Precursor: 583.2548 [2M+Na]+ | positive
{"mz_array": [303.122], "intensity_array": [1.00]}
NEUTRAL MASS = 280.1324
FORMULA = C16H16N4O
FRAGMENTS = 303.122 C16H16N4NaO+
INSTRUMENT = Bruker timsTOF Pro 2
COLLISION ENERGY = 40 eV
CCS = 252.0
